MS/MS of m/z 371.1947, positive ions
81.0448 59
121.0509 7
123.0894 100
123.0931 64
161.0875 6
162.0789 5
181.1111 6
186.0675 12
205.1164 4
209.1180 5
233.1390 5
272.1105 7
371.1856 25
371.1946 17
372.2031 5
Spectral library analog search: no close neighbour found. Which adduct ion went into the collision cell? [M+Na]+. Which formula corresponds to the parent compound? C19H28N2O4. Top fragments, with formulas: 186.0675 C12H10O2+; 123.0931 C7H11N2+; 123.0894 C5H12N2Na+. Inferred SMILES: CN(C)CC1CN(C(=O)COc2cccc3c2OC(C)(C)C3)CCO1. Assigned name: 2-[(2,2-dimethyl-2,3-dihydro-1-benzofuran-7-yl)oxy]-1-{2-[(dimethylamino)methyl]morpholin-4-yl}ethan-1-one. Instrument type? Bruker timsTOF Pro 2. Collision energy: 40 eV. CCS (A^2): 195.6.
